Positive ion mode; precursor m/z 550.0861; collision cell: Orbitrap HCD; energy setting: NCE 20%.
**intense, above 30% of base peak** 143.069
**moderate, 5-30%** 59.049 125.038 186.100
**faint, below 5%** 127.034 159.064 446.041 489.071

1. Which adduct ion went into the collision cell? [M+H]+
2. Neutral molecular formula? C21H22ClF2N3O8S
3. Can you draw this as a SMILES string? COCCOC(=O)N1CCN(S(=O)(=O)c2cc(F)c(Oc3ccc(Cl)cc3)c(F)c2)C(C(=O)NO)C1
